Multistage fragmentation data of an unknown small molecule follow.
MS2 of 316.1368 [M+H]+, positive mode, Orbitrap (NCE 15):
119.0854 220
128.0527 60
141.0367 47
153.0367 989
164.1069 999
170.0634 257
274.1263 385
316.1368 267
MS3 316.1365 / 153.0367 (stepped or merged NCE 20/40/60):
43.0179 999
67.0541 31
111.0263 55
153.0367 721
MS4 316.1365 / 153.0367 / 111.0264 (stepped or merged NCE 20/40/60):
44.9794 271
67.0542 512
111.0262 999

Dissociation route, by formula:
C18H22NO2S+, minus C10H13NO gives C8H9OS+, minus C2H2O gives C6H7S+
FORMULA: C18H21NO2S
NAME: N-(2-(5-acetylthiophen-2-yl)ethyl)-2-phenylbutanamide
SMILES: C(Cc1ccc(C(C)=O)s1)NC(=O)C(CC)c1ccccc1
